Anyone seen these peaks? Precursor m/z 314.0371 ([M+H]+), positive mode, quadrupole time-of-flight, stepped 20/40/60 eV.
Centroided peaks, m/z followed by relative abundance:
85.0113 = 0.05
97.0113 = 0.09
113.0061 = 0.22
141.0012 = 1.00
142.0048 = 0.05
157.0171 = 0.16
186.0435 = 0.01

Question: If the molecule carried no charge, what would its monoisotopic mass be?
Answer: 313.0288
Question: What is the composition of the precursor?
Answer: C12H13ClN3O3S+
Question: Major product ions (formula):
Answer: 157.0171 C6H6ClN2O+, 141.0012 C6H5O2S+, 113.0061 C5H5OS+
Question: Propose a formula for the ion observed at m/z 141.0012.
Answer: C6H5O2S+
Question: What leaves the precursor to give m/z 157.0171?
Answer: C6H7NO2S
Question: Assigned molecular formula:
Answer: C12H12ClN3O3S
Question: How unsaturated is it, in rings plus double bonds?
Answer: 8
Question: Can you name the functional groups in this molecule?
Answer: carboxylic acid, amide, thiophene, pyrazole, aryl chloride
Question: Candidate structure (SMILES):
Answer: C(=O)(NCc1ccc(C(=O)O)s1)c1nn(C)c(C)c1Cl
